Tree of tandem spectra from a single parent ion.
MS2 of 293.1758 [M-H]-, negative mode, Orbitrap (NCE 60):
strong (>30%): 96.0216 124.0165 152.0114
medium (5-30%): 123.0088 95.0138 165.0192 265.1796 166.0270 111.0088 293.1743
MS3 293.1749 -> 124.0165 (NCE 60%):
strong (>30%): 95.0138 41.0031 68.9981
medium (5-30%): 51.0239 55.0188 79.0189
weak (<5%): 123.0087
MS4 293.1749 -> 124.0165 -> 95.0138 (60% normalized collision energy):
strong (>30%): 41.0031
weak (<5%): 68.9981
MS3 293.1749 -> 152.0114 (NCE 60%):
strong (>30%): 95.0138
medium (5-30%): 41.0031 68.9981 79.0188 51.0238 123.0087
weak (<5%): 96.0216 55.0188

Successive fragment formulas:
C17H25O4- -(C11H21O)-> C6H4O3- -(CHO)-> C5H3O2-
C17H25O4- -(C10H21)-> C7H4O4-
Question: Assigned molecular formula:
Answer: C17H26O4
Question: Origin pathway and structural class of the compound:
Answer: Polyketides / Aromatic polyketides
Question: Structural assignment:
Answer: CCCCCCCCCCCC1=C(O)C(=O)C=C(O)C1=O
Question: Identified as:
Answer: Embelin
Question: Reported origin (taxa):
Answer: Embelia ribes, Ardisia paniculata, Myrsine umbellata and 8 more
